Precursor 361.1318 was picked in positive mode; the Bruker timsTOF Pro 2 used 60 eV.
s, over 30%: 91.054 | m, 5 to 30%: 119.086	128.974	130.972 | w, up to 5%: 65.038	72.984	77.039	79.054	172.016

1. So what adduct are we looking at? [M+H]+
2. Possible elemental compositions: C19H21ClN2O3 (+1.3 ppm), C15H22FN2O5P (-1.4 ppm), C16H22ClFN2O4 (-1.9 ppm), C15H27Cl2FO4 (-7.0 ppm), C15H17ClN8O (+8.7 ppm); 99 CHNOPSFCl formulas within 10 ppm
3. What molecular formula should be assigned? C19H21ClN2O3
4. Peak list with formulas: 128.974 C5H2ClO2+, 119.086 C9H11+, 79.054 C6H7+
5. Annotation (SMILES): CC(C)(C(=O)N1CCN(C(=O)c2ccc(Cl)o2)CC1)c1ccccc1
